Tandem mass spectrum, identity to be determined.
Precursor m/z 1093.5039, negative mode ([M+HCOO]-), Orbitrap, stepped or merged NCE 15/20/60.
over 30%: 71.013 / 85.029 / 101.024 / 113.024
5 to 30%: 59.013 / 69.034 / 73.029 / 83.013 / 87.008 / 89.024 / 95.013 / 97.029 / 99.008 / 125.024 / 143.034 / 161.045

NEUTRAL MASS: 1048.5090
DIAGNOSTIC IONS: 113.024 = hexuronic-acid or hexose ring fragment, 59.013 = acetate or sugar cross-ring ion
FORMULA: C50H80O23
RDBE: 11
CLASS: Lipids and lipid-like molecules > Steroids and steroid derivatives
GROUPS: ketone; alcohol; glycoside; steroid-type tetracycle
SMILES: CC1CCC2(OC1)OC1CC3C4CCC5CC(OC6OC(CO)C(OC7OC(CO)C(O)C(OC8OCC(O)C(O)C8O)C7OC7OC(CO)C(O)C(O)C7O)C(O)C6O)CCC5(C)C4CC(=O)C3(C)C1C2C
NAME: Terrestrosin D
MAIN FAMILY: Zygophyllaceae
